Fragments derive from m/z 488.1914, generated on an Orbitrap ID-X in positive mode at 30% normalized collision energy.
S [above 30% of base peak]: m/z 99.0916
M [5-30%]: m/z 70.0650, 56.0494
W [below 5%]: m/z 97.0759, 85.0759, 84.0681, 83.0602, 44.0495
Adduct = [M+H]+
Formula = C24H24F3N5O3
Fragments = 99.0916 C5H11N2+; 70.0650 C4H8N+; 56.0494 C3H6N+
Smiles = n1c(CN2CCNCC2)noc1-c1cc(C)c2c(c1)CN(Cc1ccc(OC(F)(F)F)cc1)C2=O
